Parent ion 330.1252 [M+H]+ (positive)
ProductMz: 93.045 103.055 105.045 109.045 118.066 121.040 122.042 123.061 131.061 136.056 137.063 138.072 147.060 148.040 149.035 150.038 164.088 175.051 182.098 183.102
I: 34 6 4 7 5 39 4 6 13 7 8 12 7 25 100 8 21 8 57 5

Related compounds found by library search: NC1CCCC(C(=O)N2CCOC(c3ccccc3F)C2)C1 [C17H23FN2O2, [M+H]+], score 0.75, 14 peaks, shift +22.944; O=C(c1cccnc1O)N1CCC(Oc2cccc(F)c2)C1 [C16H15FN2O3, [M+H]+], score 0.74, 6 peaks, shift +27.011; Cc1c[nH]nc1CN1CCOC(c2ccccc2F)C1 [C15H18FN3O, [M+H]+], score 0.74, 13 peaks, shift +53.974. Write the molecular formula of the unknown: C17H16FN3O3. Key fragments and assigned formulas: 182.098 C10H13FNO+; 149.035 C7H5N2O2+; 148.040 C8H6NO2+; 121.040 C6H5N2O+; 93.045 C5H5N2+. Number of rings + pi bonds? 11. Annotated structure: C1COC(c2ccccc2F)CN1C(=O)c1cccnc1C(N)=O. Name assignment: 3-[2-(2-fluorophenyl)morpholine-4-carbonyl]pyridine-2-carboxamide. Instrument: Bruker timsTOF Pro 2. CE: 40 eV. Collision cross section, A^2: 171.9.
